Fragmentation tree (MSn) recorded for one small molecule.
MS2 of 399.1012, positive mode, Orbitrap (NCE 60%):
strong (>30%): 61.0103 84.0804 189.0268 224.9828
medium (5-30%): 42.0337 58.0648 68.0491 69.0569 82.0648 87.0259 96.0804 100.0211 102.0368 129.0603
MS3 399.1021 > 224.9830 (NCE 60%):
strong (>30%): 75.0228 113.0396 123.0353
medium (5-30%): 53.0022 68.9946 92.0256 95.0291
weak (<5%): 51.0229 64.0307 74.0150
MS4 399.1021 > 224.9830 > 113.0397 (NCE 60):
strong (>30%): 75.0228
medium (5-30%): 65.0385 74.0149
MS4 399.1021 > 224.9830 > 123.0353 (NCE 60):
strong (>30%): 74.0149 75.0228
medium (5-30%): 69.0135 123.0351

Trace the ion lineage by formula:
C15H22F3N2O3S2+ -(C8H18N2S)-> C7H4F3O3S+
1. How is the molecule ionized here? [M+H]+
2. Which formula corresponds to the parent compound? C15H21F3N2O3S2
3. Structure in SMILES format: CN(C)CC1CSCCCN1S(=O)(=O)c1ccc(OC(F)(F)F)cc1
